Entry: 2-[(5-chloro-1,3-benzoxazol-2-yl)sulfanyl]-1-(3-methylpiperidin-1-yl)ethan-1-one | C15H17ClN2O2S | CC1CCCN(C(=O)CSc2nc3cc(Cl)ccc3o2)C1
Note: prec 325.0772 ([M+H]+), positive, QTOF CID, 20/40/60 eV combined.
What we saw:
225.973 100
98.097 47
100.112 45
197.978 40
325.077 25
112.112 24
111.000 23
154.006 19
144.085 12
126.092 11
102.034 9
172.080 8
138.011 8
140.108 8
83.086 4
75.023 4
